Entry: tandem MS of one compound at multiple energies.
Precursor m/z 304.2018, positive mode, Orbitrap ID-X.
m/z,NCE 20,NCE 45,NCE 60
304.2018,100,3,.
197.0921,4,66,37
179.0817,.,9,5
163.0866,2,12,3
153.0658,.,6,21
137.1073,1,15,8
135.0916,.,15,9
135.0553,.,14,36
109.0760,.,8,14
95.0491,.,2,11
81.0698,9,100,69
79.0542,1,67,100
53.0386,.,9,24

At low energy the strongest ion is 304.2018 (C17H26N3O2+), but at high energy 79.0542 (C6H7+) outgrows it.
adduct: [M+H]+
fragments: 163.0866 C9H11N2O+; 137.1073 C8H13N2+; 135.0916 C8H11N2+; 135.0553 C7H7N2O+; 109.0760 C6H9N2+; 95.0491 C6H7O+; 81.0698 C6H9+; 79.0542 C6H7+
formula: C17H25N3O2
smiles: CCn1nc2c(c1C(=O)NCC=CC1CC1)CC(C)OC2C
